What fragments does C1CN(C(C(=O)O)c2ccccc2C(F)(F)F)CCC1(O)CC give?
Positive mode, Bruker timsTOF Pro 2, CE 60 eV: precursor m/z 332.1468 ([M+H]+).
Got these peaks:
ms2 = {82.0658: 72.1, 96.0813: 18.2, 127.0364: 100.0, 134.0405: 8.1, 154.0471: 16.6, 155.0311: 54.8, 159.0424: 65.7, 183.0259: 22.8}
Collision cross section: 168.2
